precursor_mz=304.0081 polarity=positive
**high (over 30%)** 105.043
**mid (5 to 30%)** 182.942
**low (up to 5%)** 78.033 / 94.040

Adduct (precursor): [M+H]+
Molecule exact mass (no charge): 303.0007
Top-ranked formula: C13H10BrN3O
Report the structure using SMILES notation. O=C(NN=Cc1ccncc1)c1ccccc1Br
Name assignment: 2-bromo-N'-[(E)-pyridin-4-ylmethylidene]benzohydrazide
Instrument: Orbitrap ID-X
Collision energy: 60% (normalized)
